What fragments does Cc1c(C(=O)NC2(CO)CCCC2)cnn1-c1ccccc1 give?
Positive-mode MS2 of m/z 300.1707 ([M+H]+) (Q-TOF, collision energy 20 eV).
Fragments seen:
81.0712 ... 2
98.0974 ... 6
185.0716 ... 100
202.0980 ... 12
203.0820 ... 12
283.1453 ... 10
300.1711 ... 27
CCS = 176.3
